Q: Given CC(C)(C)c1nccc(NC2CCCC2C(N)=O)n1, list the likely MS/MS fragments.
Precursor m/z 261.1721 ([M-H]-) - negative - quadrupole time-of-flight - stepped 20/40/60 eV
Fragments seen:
HIGH, 30-100% | 150.103 [C8H12N3-]; 261.172 [C14H21N4O-]
MID, 5-30% | 190.135 [C11H16N3-]; 243.162 [C14H19N4-]
LOW, 0-5% | 202.135 [C12H16N3-]
